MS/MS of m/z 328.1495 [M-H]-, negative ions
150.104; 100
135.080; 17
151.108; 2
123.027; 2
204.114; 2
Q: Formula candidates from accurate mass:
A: C10H25ClFN7S (+0.9 ppm), C18H23N3OS (+1.8 ppm), C8H21F2N9OS (+3.0 ppm), C17H28ClNOS (-3.8 ppm); 40 CHNOPSFCl formulas within 10 ppm
Q: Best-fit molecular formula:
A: C18H23N3OS
Q: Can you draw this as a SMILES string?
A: CC(SCc1ccccc1)C(=O)Nc1c2c(nn1C)CCCC2
Q: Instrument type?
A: Bruker timsTOF Pro 2
Q: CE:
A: 40 eV
Q: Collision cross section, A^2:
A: 183.7
